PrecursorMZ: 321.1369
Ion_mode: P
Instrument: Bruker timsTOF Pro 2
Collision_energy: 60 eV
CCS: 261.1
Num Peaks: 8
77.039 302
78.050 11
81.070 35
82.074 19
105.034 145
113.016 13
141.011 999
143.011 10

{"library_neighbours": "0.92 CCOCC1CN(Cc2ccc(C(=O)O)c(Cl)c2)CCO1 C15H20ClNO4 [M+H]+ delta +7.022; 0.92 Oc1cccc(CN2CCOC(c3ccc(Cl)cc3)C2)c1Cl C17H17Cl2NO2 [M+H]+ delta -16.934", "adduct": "[M+H]+", "neutral_mass": "320.1292", "formula": "C17H21ClN2O2", "smiles": "Clc1cc(CNC(=O)C2(C#N)CCCCC2)ccc1OCC", "name": "N-[(3-chloro-4-ethoxyphenyl)methyl]-1-cyanocyclohexane-1-carboxamide"}
